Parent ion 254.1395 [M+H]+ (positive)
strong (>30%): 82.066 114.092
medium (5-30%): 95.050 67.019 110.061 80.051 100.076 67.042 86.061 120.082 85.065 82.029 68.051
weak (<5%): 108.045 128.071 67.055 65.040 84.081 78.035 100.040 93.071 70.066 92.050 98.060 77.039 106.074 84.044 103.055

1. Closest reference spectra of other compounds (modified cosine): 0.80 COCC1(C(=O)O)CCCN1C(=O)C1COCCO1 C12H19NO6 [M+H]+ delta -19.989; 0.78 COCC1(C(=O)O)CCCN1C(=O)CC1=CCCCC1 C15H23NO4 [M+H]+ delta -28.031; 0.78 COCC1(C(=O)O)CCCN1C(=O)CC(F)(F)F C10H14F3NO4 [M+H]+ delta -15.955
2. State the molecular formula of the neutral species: C13H19NO4
3. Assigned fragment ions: 114.092 C6H12NO+; 95.050 C6H7O+; 82.066 C5H8N+
4. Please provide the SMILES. COCC1(C(=O)O)CCCN1C(=O)C=C1CCC1
5. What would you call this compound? 1-(2-cyclobutylideneacetyl)-2-(methoxymethyl)pyrrolidine-2-carboxylic acid
6. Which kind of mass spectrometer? Bruker timsTOF Pro 2
7. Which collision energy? 60 eV
8. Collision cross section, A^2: 156.6
